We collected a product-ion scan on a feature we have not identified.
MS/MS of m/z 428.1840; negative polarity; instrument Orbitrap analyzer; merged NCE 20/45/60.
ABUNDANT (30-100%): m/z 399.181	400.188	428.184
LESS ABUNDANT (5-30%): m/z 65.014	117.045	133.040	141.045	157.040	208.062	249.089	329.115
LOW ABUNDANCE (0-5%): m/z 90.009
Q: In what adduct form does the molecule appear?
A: [M-H]-
Q: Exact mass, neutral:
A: 429.1913
Q: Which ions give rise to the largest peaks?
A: 400.188 C22H22N7O-, 399.181 C22H21N7O-, 329.115 C18H13N6O-, 249.089 C13H9N6-, 208.062 C11H6N5-
Q: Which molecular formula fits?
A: C23H23N7O2
Q: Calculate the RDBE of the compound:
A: 16
Q: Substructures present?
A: tertiary amine; aniline nitrogen; benzene ring; piperazine; pyrazole; pyrimidine
Q: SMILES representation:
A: CN1CCN(c2nc(Nc3ccc4c(c3)OCO4)c3cnn(-c4ccccc4)c3n2)CC1
